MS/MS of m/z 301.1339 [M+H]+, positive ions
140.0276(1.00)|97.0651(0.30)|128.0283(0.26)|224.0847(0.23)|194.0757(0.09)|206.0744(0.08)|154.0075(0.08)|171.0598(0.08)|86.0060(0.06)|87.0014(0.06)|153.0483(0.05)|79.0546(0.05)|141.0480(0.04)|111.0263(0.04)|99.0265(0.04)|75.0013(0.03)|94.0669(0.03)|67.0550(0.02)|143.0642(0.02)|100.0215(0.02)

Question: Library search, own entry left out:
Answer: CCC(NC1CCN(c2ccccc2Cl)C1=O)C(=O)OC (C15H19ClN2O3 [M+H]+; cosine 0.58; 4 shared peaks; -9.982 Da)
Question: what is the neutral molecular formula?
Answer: C12H20N4O3S
Question: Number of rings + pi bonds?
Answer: 5
Question: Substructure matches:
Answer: amide; methoxy
Question: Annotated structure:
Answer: COC(C)c1nsc(NCC2(C(N)=O)CCOCC2)n1
Question: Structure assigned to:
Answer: 4-({[3-(1-methoxyethyl)-1,2,4-thiadiazol-5-yl]amino}methyl)oxane-4-carboxamide
Question: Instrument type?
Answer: Bruker timsTOF Pro 2
Question: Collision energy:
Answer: 40 eV
Question: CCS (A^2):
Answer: 169.7
